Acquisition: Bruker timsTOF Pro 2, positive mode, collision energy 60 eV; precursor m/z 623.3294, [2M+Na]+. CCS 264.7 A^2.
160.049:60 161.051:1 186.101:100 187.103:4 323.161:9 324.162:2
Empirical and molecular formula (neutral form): C15H20N6O. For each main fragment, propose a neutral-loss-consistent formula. 186.101 C9H13N3Na+; 160.049 C6H7N3NaO+. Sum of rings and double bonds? 9. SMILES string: Cc1cc(NC(=O)N2CCN(c3ccccn3)CC2)nn1C.
